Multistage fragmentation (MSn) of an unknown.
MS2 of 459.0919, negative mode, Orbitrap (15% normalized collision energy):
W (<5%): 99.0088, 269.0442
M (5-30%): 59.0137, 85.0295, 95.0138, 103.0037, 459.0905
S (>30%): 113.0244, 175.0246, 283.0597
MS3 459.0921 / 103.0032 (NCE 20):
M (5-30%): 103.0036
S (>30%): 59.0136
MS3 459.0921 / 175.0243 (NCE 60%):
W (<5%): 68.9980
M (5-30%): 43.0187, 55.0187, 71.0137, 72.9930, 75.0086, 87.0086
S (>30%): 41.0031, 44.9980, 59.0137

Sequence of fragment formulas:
C22H19O11-, minus C19H16O7 gives C3H3O4-
C22H19O11-, minus C16H12O5 gives C6H7O6-
1. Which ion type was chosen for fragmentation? [M-H]-
2. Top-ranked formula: C22H20O11
3. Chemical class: Flavonoid glycosides
4. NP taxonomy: Shikimates and Phenylpropanoids > Flavonoids > Flavones
5. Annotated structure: COc1c(OC2OC(C(=O)O)C(O)C(O)C2O)cc(O)c2c(=O)cc(-c3ccccc3)oc12
6. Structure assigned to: Wogonoside
7. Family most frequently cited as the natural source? Lamiaceae
